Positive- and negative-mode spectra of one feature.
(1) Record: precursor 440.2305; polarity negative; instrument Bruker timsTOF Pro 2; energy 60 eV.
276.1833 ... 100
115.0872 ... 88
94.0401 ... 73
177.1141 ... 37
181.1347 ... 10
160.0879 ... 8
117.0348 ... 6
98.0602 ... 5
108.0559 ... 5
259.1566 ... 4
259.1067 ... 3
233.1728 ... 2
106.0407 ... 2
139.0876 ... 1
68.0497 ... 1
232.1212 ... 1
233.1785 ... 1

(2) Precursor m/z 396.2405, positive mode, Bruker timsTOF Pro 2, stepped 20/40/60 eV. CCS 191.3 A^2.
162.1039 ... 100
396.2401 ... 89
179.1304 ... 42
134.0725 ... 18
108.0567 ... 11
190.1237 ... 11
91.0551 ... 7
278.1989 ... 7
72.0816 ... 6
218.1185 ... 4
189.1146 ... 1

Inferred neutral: 395.2323 from 440.2305 as [M+HCOO]-, 395.2332 from 396.2405 as [M+H]+
{"formula": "C22H29N5O2", "fragments": "from the [M+H]+ precursor, 190.1237 C12H16NO+; 179.1304 C9H15N4+; 162.1039 C9H12N3+; 134.0725 C7H8N3+; 108.0567 C5H6N3+", "smiles": "c1ccc(CC(=O)NC(CCC)C(=O)NC2CCCN(c3ncccn3)C2)cc1"}
